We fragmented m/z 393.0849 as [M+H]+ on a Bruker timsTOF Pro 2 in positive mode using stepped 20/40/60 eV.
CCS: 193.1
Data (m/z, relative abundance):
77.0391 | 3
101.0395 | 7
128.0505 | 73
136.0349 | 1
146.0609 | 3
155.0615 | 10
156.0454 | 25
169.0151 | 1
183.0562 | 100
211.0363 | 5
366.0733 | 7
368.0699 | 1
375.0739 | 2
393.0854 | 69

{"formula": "C20H16N4OS2", "smiles": "Cc1ccc(-c2nc(NC(=O)c3ccccc3-c3cncnc3)sc2C)s1"}
